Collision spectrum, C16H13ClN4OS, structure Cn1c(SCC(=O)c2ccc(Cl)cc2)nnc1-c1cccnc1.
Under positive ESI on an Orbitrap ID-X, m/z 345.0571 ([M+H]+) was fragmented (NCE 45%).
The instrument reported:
#m/z	相対強度	帰属
119.060	12
125.015	100	C7H6Cl+
132.055	5
138.994	14	C7H4ClO+
153.010	6	C8H6ClO+
161.082	35	C8H9N4+
191.038	48	C8H7N4S+
192.046	66	C8H8N4S+
193.054	12	C8H9N4S+
205.054	5	C9H9N4S+
206.062	5	C9H10N4S+
345.056	34	C16H14ClN4OS+
